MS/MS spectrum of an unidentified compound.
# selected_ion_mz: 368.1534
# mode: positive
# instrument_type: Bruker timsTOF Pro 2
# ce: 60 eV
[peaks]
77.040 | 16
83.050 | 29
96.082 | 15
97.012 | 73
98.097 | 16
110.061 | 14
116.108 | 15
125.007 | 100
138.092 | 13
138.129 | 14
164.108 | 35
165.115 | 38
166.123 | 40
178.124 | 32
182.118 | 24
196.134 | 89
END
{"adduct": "[M+H]+", "precursor_ion": "C18H26NO5S+", "formula": "C18H25NO5S", "rdbe": "7", "smiles": "C1(C(=O)N2CCCC(CO)C2)(S(=O)(=O)c2ccccc2)CCOCC1"}
